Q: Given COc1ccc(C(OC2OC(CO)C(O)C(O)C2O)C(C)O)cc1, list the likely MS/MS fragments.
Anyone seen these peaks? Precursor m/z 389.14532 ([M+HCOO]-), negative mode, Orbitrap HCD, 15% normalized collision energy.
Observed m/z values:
44.99778(100)
101.02412(2)
161.04503(8)
343.13742(22)
389.14365(8)
